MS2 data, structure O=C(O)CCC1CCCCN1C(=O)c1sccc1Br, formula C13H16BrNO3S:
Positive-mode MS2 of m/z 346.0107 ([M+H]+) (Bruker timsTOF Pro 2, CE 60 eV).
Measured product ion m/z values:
188.9007 100
81.9876 25
160.9058 17
109.9830 8
116.9336 5
Collision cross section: 163.0
